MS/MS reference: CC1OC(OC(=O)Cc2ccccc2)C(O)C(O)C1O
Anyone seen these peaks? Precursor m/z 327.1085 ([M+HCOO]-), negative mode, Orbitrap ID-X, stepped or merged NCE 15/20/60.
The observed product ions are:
44.9978	100	CHO2-
135.0448	28	C8H7O2-
91.0550	12	C7H7-
327.1062	3
